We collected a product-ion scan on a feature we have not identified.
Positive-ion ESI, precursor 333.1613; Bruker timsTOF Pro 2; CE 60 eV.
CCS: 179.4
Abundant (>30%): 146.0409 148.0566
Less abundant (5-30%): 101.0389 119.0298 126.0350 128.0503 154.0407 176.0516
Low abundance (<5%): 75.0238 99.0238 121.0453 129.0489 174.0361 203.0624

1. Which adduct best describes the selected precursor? [M+H]+
2. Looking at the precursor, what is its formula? C18H22FN2O3+
3. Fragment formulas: 176.0516 C10H7FNO+; 148.0566 C9H7FN+; 146.0409 C9H5FN+
4. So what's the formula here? C18H21FN2O3
5. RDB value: 9
6. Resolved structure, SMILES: CC(C)OCC1CN(C(=O)c2cnc3ccc(F)cc3c2)CCO1
